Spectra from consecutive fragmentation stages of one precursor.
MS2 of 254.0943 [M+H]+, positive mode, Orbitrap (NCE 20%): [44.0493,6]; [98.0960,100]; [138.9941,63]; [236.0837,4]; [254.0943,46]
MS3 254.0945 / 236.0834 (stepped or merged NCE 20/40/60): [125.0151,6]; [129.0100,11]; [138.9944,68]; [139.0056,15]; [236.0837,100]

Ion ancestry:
C13H17ClNO2+, minus H2O gives C13H15ClNO+
- What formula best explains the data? C13H16ClNO2
- Deduced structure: O=C(c1ccc(Cl)cc1)N1CCCCC1CO
